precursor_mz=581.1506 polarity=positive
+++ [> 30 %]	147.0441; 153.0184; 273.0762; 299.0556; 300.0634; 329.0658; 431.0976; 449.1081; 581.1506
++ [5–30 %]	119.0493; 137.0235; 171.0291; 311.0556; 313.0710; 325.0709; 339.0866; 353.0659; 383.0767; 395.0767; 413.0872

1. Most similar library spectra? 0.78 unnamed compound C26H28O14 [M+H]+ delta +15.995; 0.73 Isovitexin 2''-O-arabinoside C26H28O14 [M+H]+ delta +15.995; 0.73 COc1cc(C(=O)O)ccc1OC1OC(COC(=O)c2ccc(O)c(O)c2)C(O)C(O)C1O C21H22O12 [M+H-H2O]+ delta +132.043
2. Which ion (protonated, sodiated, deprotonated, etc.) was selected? [M+H]+
3. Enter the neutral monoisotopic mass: 580.1428
4. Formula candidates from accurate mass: C26H28O15 (+0.9 ppm), C33H34Cl2OS2 (+0.9 ppm), C19H25ClF3N10O4P (-0.9 ppm), C19H30F6O11S (+3.5 ppm), C23H33Cl2F3O9 (-3.5 ppm); 431 CHNOPSFCl formulas within 5 ppm
5. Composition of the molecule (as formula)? C26H28O15
6. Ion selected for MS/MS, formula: C26H29O15+
7. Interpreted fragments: 449.1081 C21H21O11+; 431.0976 C21H19O10+; 329.0658 C17H13O7+; 300.0634 C16H12O6+; 299.0556 C16H11O6+; 273.0762 C15H13O5+; 153.0184 C7H5O4+; 147.0441 C9H7O2+
8. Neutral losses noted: C5H8O4 (an anhydropentose) to 449.1081
9. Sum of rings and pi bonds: 13
10. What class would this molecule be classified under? Phenylpropanoids and polyketides > Flavonoids > Flavonoid glycosides
11. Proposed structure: O=c1cc(-c2ccc(O)c(O)c2)oc2c(C3OC(CO)C(O)C(O)C3OC3OCC(O)C(O)C3O)c(O)cc(O)c12
12. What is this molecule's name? 2''-O-beta-D-Xylopyranosylorientin
13. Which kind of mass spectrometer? Orbitrap ID-X
14. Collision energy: stepped or merged NCE 20/30/60
